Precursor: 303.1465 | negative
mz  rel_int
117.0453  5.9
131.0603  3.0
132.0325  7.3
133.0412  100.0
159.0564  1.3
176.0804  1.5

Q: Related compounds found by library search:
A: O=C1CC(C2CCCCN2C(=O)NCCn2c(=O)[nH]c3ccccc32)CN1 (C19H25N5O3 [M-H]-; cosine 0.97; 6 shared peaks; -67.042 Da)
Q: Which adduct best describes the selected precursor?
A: [M-H]-
Q: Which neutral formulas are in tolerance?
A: C15H20N4O3 (+0.8 ppm), C10H23F3N4OS (-2.3 ppm), C14H25ClN2O3 (-5.2 ppm), C9H22F2N4O5 (-6.7 ppm), C15H25FO3S (+9.6 ppm); 21 CHNOPSFCl formulas within 10 ppm
Q: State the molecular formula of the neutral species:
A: C15H20N4O3
Q: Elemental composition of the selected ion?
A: C15H19N4O3-
Q: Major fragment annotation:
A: 133.0412 C7H5N2O-; 132.0325 C7H4N2O-; 131.0603 C8H7N2-; 117.0453 C7H5N2-
Q: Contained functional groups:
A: amide, secondary amine, benzene ring, morpholine, imidazole
Q: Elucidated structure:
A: CC1OCCNC1C(=O)NCCn1c(=O)[nH]c2ccccc21
Q: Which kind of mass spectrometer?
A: Bruker timsTOF Pro 2
Q: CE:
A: 60 eV
Q: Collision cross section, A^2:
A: 172.6
